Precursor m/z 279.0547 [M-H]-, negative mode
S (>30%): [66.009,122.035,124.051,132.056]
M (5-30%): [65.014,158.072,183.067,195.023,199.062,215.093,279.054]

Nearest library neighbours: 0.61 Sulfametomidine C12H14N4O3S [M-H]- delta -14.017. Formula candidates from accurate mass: C6H12F4N4O2S (+1.0 ppm), C11H15ClF2N2S (+2.6 ppm), C11H12N4O3S (-3.7 ppm); 23 CHNOPSFCl formulas within 5 ppm. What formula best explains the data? C11H12N4O3S. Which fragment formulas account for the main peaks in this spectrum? 124.051 C5H6N3O-; 122.035 C5H4N3O-; 65.014 C3HN2-. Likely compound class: Benzenesulfonamides. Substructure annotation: methoxy; aniline nitrogen; sulfonamide; benzene ring; pyrimidine. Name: sulfamonomethoxine. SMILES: COc1cc(NS(=O)(=O)c2ccc(N)cc2)ncn1. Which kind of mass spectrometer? Orbitrap ID-X. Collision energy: NCE 45%.
